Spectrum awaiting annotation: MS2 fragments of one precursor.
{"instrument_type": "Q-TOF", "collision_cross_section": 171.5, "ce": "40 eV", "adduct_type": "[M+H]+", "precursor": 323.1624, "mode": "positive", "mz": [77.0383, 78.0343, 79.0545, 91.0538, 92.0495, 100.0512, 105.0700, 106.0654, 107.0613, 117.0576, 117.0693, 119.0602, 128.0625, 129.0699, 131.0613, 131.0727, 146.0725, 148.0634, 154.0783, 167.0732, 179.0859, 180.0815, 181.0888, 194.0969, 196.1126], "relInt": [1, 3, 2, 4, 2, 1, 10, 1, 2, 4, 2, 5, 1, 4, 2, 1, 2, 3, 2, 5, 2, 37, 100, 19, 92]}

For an [M+H]+ ion, the uncharged species has mass 323.1624 - 1.0073 = 322.1551 Da.
38 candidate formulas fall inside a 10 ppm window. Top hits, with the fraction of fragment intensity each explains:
C14H19FN6O2 -0.7 ppm, 78%
C17H18N6O +2.8 ppm, 96%
C9H22N8O3S +4.9 ppm, 81%
C12H18F4N6 +6.9 ppm, 95%
We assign C17H18N6O, which fits the MS/MS peaks best (+2.8 ppm; RDBE = 12).
Taking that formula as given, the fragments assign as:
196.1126 C14H14N+, loss of C3H5N5O
194.0969 C14H12N+, loss of C3H7N5O
181.0888 C13H11N+, loss of C4H8N5O
180.0815 C13H10N+, loss of C4H9N5O
119.0602 C7H7N2+, loss of C10H12N4O
105.0700 C8H9+, loss of C9H10N6O
91.0538 C7H7+, loss of C10H12N6O; benzyl/tropylium
Portions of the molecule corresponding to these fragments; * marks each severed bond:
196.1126 *C(Cc1ccc(C)cc1)c1ccccn1
194.0969 *C(Cc1ccc(C)cc1)c1ccccn1
181.0888 *c1ccc(CC(*)c2ccccn2)cc1
180.0815 *c1ccc(CC(*)c2ccccn2)cc1
The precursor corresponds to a C17H18N6O species with structure Cc1ccc(CC(NC(=O)Cn2cnnn2)c2ccccn2)cc1.
